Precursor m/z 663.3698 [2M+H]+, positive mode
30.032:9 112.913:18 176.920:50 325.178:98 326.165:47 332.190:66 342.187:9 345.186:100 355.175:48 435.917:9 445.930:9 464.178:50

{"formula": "C17H22FN5O", "smiles": "Cc1nnnn1CC(=O)N(Cc1ccc(F)cc1)C1CCCCC1", "instrument": "Bruker timsTOF Pro 2", "collision_energy": "60 eV", "ccs": "253.4"}
